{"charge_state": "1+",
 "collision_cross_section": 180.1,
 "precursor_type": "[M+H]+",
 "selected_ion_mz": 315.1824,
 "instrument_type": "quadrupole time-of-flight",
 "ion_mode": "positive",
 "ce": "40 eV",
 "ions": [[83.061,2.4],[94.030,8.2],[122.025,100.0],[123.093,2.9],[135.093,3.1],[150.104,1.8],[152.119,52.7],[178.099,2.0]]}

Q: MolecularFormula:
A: C17H22N4O2
Q: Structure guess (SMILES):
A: CC(C)Oc1ccc(C(=O)N2CCCC(c3ccn[nH]3)C2)cn1
